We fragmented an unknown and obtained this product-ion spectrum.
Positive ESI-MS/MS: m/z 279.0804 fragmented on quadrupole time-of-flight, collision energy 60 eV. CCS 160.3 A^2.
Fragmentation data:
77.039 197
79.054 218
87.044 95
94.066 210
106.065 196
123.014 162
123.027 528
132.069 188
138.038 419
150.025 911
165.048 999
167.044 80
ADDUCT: [M+H]+
FORMULA: C13H14N2O3S
NAME: 4-[(6-methyl-1,3-benzothiazol-2-yl)carbamoyl]butanoic acid
SMILES: Cc1ccc2nc(NC(=O)CCCC(=O)O)sc2c1
